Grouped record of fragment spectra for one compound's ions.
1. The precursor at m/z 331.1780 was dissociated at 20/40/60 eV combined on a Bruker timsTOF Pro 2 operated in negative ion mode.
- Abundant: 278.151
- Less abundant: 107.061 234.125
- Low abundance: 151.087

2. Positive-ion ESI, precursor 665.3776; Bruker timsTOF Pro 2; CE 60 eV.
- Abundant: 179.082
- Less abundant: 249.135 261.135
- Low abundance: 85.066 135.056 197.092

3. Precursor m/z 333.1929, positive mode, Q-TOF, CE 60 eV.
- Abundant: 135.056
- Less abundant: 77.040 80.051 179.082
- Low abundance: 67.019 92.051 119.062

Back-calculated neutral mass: 332.1853 from 331.1780 as [M-H]-, 332.1852 from 665.3776 as [2M+H]+, 332.1856 from 333.1929 as [M+H]+.
So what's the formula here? C17H24N4O3
For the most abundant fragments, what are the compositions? from the [M+H]+ precursor, 179.082 C9H11N2O2+; 135.056 C7H7N2O+; 80.051 C5H6N+
What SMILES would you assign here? CC1Cc2c(C(=O)N(CCC#N)C3CCOCC3)n[nH]c2C(C)O1
What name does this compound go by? rac-(5R,7S)-N-(2-cyanoethyl)-5,7-dimethyl-N-(oxan-4-yl)-1H,4H,5H,7H-pyrano[3,4-c]pyrazole-3-carboxamide
